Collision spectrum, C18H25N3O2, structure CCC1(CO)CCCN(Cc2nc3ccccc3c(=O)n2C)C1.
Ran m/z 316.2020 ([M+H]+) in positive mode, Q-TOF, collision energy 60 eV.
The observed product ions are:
high: 111.0809 [C7H11O+],156.1393 [C9H18NO+]
mid: 67.0557 [C5H7+],70.0647 [C4H8N+],77.0392 [C6H5+],85.0649 [C5H9O+],91.0546 [C7H7+],93.0703 [C7H9+],94.0658 [C6H8N+],95.0859 [C7H11+],96.0816 [C6H10N+],98.0967 [C6H12N+],108.0810 [C7H10N+],110.0968 [C7H12N+],120.0451,138.1282 [C9H16N+],161.0725 [C9H9N2O+]
low: 82.0660 [C5H8N+],84.0808 [C5H10N+],122.0956 [C8H12N+]
